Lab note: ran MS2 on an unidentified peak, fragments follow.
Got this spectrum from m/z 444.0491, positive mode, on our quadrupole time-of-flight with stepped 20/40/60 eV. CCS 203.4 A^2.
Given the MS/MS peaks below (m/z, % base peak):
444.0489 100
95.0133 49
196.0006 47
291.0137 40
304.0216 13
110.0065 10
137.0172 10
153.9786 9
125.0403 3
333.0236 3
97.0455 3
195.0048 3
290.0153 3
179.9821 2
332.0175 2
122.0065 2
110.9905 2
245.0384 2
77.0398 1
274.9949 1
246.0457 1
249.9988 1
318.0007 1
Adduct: [M+H]+
Formula: C20H14FN3O4S2
Smiles: O=C(COc1ccccc1F)Nc1nc(-c2cccs2)c(NC(=O)c2ccco2)s1
Name: N-{2-[2-(2-fluorophenoxy)acetamido]-4-(thiophen-2-yl)-1,3-thiazol-5-yl}furan-2-carboxamide
